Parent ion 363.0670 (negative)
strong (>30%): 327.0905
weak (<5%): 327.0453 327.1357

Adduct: [M+Cl]-
Neutral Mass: 328.0979
Formula: C18H17ClN2O2
Fragments: 327.0905 C18H16ClN2O2-
Groups: amide, benzene ring, aryl chloride
Smiles: Cc1c(NC(=O)c2cccc(Cl)c2)cccc1NC(=O)C1CC1
Name: 3-chloro-N-{3-[(cyclopropylcarbonyl)amino]-2-methylphenyl}benzamide
Instrument: Orbitrap ID-X
Collision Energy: 15% (normalized)
